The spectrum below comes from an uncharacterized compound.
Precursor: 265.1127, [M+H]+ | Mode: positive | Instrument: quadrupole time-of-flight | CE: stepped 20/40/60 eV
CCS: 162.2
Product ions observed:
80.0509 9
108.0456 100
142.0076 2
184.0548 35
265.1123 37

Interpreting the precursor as [M+H]+ gives M = 265.1127 - 1.0073, i.e. 264.1054 Da.
20 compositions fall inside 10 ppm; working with C12H16N4OS (+3.6 ppm; RDBE 7).
Annotated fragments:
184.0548 C7H10N3OS+, loss of C5H7N
108.0456 C6H6NO+, loss of C6H11N3S
80.0509 C5H6N+, loss of C7H11N3OS
Matched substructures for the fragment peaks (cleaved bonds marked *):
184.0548 *C(=O)Nc1nnc(CC(C)C)s1
108.0456 *C(=O)c1cccn1C
80.0509 *c1cccn1C
Solution: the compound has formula C12H16N4OS and SMILES CC(C)Cc1nnc(NC(=O)c2cccn2C)s1.
